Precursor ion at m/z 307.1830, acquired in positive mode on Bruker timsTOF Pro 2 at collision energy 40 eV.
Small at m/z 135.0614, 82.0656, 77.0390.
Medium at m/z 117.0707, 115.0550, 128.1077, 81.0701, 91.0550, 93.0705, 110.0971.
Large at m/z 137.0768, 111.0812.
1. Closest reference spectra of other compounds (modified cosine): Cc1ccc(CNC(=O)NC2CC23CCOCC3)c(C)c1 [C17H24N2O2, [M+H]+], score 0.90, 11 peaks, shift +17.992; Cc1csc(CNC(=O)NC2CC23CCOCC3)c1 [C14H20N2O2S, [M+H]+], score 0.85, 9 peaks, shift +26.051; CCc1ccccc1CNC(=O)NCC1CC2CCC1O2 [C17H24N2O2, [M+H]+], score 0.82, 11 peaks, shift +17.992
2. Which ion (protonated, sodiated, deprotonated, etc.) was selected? [M+H]+
3. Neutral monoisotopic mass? 306.1744
4. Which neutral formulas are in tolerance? C9H22N8O4 (-2.2 ppm), C17H23FN2O2 (+4.5 ppm), C15H31O2PS (-8.2 ppm); 20 CHNOPSFCl formulas within 10 ppm
5. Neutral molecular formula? C17H23FN2O2
6. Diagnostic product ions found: 77.0390 = phenyl
7. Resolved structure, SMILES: Cc1cc(F)ccc1C(C)NC(=O)NC1CC12CCOCC2
